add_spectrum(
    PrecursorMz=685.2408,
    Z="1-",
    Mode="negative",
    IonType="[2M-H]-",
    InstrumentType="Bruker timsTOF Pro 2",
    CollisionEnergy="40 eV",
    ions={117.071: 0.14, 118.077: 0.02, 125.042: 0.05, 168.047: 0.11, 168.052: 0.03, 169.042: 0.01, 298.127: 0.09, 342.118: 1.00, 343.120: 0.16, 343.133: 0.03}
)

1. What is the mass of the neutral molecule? 343.1242
2. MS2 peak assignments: 342.118 C19H20NO3S-, 298.127 C18H20NOS-, 117.071 C9H9-
3. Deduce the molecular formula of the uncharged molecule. C19H21NO3S
4. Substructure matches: carboxylic acid; amide; benzene ring; pyrrolidine; thiophene
5. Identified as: rac-(3R,4R)-1-(5-ethyl-4-methylthiophene-2-carbonyl)-4-phenylpyrrolidine-3-carboxylic acid
6. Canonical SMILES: C(=O)(c1cc(C)c(CC)s1)N1CC(C(=O)O)C(c2ccccc2)C1
